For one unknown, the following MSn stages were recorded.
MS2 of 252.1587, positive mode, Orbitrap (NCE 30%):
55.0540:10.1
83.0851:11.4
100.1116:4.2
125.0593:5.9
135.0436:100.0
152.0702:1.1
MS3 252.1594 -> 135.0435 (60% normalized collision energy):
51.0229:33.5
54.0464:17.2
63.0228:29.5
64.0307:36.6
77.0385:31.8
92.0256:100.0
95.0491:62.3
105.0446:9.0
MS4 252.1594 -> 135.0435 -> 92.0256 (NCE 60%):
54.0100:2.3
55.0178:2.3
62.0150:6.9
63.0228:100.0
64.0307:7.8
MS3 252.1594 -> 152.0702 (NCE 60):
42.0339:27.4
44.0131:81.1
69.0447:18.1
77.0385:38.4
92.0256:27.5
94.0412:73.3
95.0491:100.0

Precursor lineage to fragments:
C14H22NO3+ -(C6H15NO)-> C8H7O2+ -(C2H3O)-> C6H4O+
C14H22NO3+ -(C6H12O)-> C8H10NO2+
Adduct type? [M+H]+. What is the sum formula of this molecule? C14H21NO3. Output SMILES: C(C)(C)CC(CO)NC(=O)c1cccc(OC)c1.
